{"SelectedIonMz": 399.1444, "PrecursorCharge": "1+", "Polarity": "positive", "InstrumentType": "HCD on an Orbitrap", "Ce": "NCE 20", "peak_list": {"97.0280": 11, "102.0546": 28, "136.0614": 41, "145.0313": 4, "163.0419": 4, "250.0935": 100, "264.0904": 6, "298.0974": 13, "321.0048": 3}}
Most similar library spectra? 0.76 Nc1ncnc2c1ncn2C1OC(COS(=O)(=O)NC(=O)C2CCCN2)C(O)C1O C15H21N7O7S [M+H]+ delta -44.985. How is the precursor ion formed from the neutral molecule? [M]+. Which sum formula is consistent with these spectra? C15H23N6O5S+. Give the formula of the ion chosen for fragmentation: C15H23N6O5S+. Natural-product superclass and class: Carbohydrates > Nucleosides > Purine nucleos(t)ides. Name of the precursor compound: S-adenosyl-L-methionine. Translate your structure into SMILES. C[S+](CCC(N)C(=O)O)CC1OC(n2cnc3c(N)ncnc32)C(O)C1O.
